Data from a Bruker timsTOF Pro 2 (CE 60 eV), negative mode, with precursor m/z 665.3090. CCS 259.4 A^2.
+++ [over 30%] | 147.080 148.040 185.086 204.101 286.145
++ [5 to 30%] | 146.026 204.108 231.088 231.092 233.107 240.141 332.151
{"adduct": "[2M-H]-", "formula": "C18H23NO5", "smiles": "O=C(O)CN(C(=O)c1ccc(OCC2CC2)cc1)C1CCOCC1"}
